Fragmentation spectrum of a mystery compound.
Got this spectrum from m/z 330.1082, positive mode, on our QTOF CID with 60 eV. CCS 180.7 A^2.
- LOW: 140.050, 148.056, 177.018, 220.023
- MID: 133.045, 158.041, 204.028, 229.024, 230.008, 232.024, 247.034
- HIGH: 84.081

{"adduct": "[M+H]+", "neutral_mass": "329.0998", "precursor_ion": "C17H17FN3OS+", "fragments": "247.034 C12H8FN2OS+; 230.008 C12H5FNOS+; 229.024 C12H6FN2S+; 84.081 C5H10N+", "formula": "C17H16FN3OS", "rdbe": "11", "groups": "tertiary amine; benzene ring; pyrrolidine; thiophene; pyrimidine; aryl fluoride", "smiles": "c12sc(-c3ccc(F)cc3)cc1nc(CN1CCCC1)[nH]c2=O"}
